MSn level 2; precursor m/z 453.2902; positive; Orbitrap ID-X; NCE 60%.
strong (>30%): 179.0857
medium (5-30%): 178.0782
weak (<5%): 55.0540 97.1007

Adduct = [M+H]+
Formula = C31H36N2O
Smiles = Cc1cc(C)c(NC(=O)N(Cc2ccc3c(c2)Cc2ccccc2-3)C2CCCCCC2)c(C)c1
